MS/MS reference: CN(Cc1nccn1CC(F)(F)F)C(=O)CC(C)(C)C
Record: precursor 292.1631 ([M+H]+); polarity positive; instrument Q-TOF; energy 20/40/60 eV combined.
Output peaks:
131.042	47
151.048	653
163.049	623
194.091	999
292.164	292
CCS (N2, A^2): 162.6
